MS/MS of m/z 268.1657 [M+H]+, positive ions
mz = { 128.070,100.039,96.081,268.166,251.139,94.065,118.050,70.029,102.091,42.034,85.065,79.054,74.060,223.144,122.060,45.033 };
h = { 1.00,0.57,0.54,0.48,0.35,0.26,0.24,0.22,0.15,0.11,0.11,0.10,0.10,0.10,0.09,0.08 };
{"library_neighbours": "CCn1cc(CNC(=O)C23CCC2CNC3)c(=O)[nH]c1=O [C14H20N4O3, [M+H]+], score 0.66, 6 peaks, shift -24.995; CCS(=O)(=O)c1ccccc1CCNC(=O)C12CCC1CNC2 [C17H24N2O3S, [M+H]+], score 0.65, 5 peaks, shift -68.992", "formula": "C13H21N3O3", "fragments": "128.070 C6H10NO2+; 100.039 C4H6NO2+; 96.081 C6H10N+", "groups": "amide, methoxy, primary amine, pyrrolidine", "smiles": "C1(OC)CCN(C(=O)C(=O)N2CC(N)C3(CC3)C2)C1", "instrument": "Orbitrap ID-X, MSn scans merged into one pseudo-MS2", "collision_energy": "stepped or merged NCE 20/30/40/60"}
